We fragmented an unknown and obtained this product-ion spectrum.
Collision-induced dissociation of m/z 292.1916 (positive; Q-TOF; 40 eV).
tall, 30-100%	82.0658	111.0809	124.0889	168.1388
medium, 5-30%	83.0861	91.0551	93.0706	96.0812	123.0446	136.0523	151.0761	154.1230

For [M+H]+ the neutral molecule weighs 292.1916 - 1.0073 = 291.1843.
Neutral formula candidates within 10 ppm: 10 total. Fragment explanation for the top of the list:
C10H25N7OS +0.7 ppm, 92%
C17H25NO3 +3.0 ppm, 100%
C12H26ClN5O +6.0 ppm, 92%
Highest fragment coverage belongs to C17H25NO3, which deviates by +3.0 ppm and has RDBE 6.
Working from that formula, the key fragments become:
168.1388 C10H18NO+, loss of C7H8O2
151.0761 C9H11O2+, loss of C8H15NO
124.0889 C8H12O+, loss of C9H14NO2
111.0809 C7H11O+, loss of C10H15NO2
82.0658 C5H8N+, loss of C12H18O3
Bond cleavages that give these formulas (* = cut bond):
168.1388 *CCN1CCC2(CCCOC2)C1
151.0761 *CCOc1ccc(OC)cc1
124.0889 *CCC1(C*)CCCOC1
Formula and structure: C17H25NO3; COc1ccc(OCCN2CCC3(CCCOC3)C2)cc1
